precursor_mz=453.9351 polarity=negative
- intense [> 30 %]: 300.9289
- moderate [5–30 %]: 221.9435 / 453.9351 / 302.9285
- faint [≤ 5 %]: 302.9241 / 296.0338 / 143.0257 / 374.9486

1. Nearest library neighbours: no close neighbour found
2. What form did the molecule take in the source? [M-H]-
3. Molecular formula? C16H11BrFN3O3S2
4. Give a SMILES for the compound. CS(=O)(=O)c1ccc(C(=O)Nc2nc(-c3ccc(F)cc3)ns2)cc1Br
5. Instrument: Bruker timsTOF Pro 2
6. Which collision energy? 40 eV
7. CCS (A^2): 195.7
